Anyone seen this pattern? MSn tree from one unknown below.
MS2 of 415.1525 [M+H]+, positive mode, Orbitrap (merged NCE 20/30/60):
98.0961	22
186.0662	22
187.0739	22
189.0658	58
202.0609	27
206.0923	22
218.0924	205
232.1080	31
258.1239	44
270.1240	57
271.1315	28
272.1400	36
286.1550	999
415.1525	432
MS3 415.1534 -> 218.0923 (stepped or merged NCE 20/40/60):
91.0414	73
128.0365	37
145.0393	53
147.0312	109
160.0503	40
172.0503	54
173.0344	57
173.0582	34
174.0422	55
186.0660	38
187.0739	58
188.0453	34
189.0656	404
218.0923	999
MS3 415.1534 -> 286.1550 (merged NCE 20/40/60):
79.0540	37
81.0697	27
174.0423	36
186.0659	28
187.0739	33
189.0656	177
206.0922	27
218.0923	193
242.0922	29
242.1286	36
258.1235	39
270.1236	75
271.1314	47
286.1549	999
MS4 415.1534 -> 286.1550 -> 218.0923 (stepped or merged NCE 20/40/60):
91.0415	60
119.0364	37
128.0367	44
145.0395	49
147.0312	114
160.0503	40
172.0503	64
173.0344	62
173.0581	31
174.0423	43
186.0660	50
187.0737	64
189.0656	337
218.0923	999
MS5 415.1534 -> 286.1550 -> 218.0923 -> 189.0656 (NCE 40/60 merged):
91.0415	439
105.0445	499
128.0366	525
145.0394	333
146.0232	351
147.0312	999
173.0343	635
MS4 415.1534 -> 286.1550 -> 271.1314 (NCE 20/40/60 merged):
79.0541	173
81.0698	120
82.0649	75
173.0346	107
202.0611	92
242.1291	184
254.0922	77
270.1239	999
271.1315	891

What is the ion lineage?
C21H24ClN4O3+ -(C10H12ClNO)-> C11H12N3O2+
C21H24ClN4O3+ -(C5H4ClNO)-> C16H20N3O2+ -(C5H8)-> C11H12N3O2+ -(CH3N)-> C10H9N2O2+
C21H24ClN4O3+ -(C5H4ClNO)-> C16H20N3O2+ -(CH3)-> C15H17N3O2+
Give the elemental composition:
C21H23ClN4O3
2D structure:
O(C)c1cc2ncnc(N3CCC(COc4ccncc4Cl)CC3)c2cc1OC
